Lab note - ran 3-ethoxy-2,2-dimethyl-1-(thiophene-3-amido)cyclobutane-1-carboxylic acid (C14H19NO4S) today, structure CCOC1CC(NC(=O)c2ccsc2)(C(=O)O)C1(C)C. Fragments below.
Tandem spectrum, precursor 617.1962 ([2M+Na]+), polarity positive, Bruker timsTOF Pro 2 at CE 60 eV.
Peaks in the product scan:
[136.037: 60, 164.108: 73, 192.100: 999, 220.006: 157, 320.093: 768]
Ion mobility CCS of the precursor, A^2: 248.5
